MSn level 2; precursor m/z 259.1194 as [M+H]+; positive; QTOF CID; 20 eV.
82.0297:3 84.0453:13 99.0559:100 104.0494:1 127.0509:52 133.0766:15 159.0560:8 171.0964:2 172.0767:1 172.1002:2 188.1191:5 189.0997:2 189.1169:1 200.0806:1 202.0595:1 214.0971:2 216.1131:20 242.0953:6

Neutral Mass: 258.1117
Formula: C13H14N4O2
Fragments: 216.1131 C12H14N3O+, 133.0766 C8H9N2+, 99.0559 C4H7N2O+
Smiles: Cc1ccc(-c2noc(C3(NC(N)=O)CC3)n2)cc1
Name: {1-[3-(4-methylphenyl)-1,2,4-oxadiazol-5-yl]cyclopropyl}urea
